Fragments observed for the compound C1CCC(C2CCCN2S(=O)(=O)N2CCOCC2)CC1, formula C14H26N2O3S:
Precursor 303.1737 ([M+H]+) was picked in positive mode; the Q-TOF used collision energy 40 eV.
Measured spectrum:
95.086	1.00 = C7H11+
84.045	0.92 = C4H6NO+
81.070	0.88 = C6H9+
86.060	0.60 = C4H8NO+
88.076	0.32 = C4H10NO+
67.054	0.23 = C5H7+
79.055	0.22 = C6H7+
152.145	0.20 = C10H18N+
Collision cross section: 166.6
